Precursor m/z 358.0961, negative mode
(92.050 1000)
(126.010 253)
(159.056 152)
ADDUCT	[M-H]-
FORMULA	C18H18ClN3O3
PRECURSOR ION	C18H17ClN3O3-
FRAGMENTS	159.056 C9H7N2O-, 92.050 C6H6N-
GROUPS	carboxylic acid; lactam; tertiary amine; benzene ring; pyridine; aryl chloride
SMILES	CN(Cc1ncccc1C(=O)O)C1CCN(c2ccccc2Cl)C1=O
INSTRUMENT	Bruker timsTOF Pro 2
COLLISION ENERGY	60 eV
CCS	193.7
